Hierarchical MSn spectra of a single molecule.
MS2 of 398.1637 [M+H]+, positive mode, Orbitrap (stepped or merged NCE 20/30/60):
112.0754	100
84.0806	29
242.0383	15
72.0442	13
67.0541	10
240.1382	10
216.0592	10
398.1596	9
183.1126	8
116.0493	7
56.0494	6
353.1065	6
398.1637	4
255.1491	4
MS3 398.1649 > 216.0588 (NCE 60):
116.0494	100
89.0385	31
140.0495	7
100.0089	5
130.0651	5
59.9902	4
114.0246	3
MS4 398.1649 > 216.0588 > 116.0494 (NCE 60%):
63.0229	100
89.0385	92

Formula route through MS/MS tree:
C20H24N5O2S+ -(C9H14N2O2)-> C11H10N3S+ -(C3H4N2S)-> C8H6N+
Molecular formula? C20H23N5O2S. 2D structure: CN(C)C(=O)N1CCC(C(=O)Nc2ncc(Cc3ccc(C#N)cc3)s2)CC1.
